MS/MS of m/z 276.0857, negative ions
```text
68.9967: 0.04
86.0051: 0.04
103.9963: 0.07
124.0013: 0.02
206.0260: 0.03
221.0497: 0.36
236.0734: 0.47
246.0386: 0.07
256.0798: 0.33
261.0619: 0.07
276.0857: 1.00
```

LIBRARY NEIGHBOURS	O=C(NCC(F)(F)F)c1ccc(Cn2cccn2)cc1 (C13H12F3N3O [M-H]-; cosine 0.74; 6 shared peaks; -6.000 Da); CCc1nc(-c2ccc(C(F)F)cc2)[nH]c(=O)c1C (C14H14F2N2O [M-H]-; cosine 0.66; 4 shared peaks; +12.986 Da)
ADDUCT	[M-H]-
FORMULA	C12H14F3NO3
SMILES	N(CC(F)(F)F)C(=O)c1cc(OC)c(C)c(OC)c1
INSTRUMENT	Bruker timsTOF Pro 2
COLLISION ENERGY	20 eV
CCS	162.6
